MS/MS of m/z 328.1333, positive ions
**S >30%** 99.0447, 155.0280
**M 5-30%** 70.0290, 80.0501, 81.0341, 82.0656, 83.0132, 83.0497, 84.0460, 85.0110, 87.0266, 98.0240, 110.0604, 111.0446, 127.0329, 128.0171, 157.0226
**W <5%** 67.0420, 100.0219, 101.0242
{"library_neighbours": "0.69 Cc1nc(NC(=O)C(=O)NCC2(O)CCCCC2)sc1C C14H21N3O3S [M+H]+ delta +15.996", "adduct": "[M+H]+", "formula": "C14H21N3O4S", "precursor_ion": "C14H22N3O4S+", "rdbe": "6", "smiles": "CCOC(=O)C1(O)CCN(C(=O)Nc2nc(C)c(C)s2)CC1", "instrument": "Bruker timsTOF Pro 2", "collision_energy": "60 eV", "ccs": "182.2"}
